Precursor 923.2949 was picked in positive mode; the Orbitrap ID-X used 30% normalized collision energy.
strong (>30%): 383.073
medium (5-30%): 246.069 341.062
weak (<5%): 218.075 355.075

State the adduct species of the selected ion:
[M+H]+
Formula:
C46H47ClN8O9S
2D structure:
Cc1sc2c(c1C)C(c1ccc(Cl)cc1)=NC(CC(=O)Nc1ccc(OCCOCCOCCOCCNc3cccc4c3C(=O)N(C3CCC(=O)NC3=O)C4=O)cc1)c1nnc(C)n1-2
